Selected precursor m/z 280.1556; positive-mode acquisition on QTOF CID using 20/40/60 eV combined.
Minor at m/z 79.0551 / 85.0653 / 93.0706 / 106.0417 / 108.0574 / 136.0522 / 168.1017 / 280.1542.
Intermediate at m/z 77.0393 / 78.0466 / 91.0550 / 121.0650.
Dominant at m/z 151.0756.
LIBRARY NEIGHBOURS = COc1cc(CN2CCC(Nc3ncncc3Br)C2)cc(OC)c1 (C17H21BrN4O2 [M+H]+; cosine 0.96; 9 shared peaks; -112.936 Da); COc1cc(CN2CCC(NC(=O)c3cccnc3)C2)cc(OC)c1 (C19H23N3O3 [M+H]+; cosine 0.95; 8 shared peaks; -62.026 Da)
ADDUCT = [M+H]+
CANDIDATE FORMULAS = C13H26FNS2 (-2.7 ppm), C15H21NO4 (+4.5 ppm), C16H22FNS (+9.4 ppm); 14 CHNOPSFCl formulas within 10 ppm
FORMULA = C15H21NO4
PRECURSOR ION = C15H22NO4+
FRAGMENTS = 151.0756 C9H11O2+; 91.0550 C7H7+; 77.0393 C6H5+
SMILES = c1(CNC(=O)C2CCOCC2)cc(OC)cc(OC)c1
